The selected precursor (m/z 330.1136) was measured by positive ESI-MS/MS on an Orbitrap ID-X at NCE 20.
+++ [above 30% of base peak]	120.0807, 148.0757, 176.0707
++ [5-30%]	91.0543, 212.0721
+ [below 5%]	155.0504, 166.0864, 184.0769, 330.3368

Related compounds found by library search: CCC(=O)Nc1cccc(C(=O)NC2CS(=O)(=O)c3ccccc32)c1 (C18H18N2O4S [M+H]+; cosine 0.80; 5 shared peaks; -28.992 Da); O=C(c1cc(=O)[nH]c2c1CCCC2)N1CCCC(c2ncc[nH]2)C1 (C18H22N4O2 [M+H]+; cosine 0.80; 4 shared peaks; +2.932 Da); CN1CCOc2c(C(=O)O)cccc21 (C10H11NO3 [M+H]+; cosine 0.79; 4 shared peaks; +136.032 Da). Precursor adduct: [M+H]+. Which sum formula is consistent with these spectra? C18H16FNO4. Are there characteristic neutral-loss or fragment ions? 91.0543 = benzyl/tropylium. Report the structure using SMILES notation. O=C(Cc1ccccc1)NCC(=O)OCC(=O)c1ccc(F)cc1.
